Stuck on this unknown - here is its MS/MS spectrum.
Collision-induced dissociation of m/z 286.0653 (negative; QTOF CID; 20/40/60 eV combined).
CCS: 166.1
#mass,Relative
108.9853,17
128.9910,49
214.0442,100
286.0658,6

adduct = [M-H]-
neutral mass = 287.0724
precursor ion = C13H14ClFNO3-
fragments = 214.0442 C10H10ClFNO-, 128.9910 C6H3ClF-, 108.9853 C6H2Cl-
formula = C13H15ClFNO3
rdbe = 6
groups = carboxylic acid; amide; benzene ring; aryl fluoride; aryl chloride
smiles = CC(C)N(CCC(=O)O)C(=O)c1ccc(Cl)c(F)c1
